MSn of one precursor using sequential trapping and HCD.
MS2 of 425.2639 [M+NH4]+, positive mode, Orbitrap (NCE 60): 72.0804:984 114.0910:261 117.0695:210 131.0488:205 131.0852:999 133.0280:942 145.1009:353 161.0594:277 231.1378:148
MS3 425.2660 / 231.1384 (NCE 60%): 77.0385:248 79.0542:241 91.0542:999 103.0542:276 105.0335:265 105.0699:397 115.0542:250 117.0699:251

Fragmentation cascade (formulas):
C22H37N2O6+, minus C7H18N2O4 gives C15H19O2+
- Formula: C22H33NO6
- Proposed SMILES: CC(=O)NC(C(=O)OC1CCC(C)(C)C2CC=C3C(=O)OCC3(O)C12C)C(C)C
- What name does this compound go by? Berkedrimane B
- What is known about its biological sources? Penicillium solitum
